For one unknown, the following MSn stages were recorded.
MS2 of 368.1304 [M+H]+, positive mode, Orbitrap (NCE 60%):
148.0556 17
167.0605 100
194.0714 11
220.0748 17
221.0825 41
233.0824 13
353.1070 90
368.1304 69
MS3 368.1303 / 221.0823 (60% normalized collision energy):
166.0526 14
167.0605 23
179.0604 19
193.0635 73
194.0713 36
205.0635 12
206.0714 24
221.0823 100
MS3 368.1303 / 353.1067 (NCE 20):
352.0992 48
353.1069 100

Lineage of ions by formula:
C22H15FN5+, minus C9H6FN gives C13H9N4+
C22H15FN5+, minus CH3 gives C21H12FN5+
formula: C22H14FN5
smiles: Cc1[nH]c2ccc(F)cc2c1-c1nc2c3cccnc3c3ncccc3c2[nH]1
